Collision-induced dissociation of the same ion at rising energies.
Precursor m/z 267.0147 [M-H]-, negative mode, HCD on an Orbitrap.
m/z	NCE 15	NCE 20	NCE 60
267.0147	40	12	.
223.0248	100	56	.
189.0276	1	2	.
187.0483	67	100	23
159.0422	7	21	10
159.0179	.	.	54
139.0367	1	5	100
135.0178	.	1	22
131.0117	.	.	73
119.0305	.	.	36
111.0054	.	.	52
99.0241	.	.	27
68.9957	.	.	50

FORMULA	C9H8ClF3N2O2
SMILES	FC(F)(F)c1nn(CC(=O)O)c(C2CC2)c1Cl
